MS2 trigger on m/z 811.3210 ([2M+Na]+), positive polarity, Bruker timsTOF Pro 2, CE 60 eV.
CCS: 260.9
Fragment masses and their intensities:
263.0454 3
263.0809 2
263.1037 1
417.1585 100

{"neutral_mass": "394.1675", "formula": "C18H26N4O4S", "groups": "lactam, sulfonamide, urea, benzene ring", "smiles": "CN(C)S(=O)(=O)c1cccc2c1CCN(C(=O)NCC1(C)CCC(=O)N1)C2", "name": "5-(dimethylsulfamoyl)-N-[(2-methyl-5-oxopyrrolidin-2-yl)methyl]-1,2,3,4-tetrahydroisoquinoline-2-carboxamide"}
